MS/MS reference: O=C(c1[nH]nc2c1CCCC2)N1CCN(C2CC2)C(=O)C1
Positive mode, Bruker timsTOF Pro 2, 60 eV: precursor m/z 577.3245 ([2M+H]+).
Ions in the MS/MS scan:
{"peaks": [[149.072,100],[190.097,2],[192.115,39],[232.110,10],[261.172,9],[289.166,32]]}
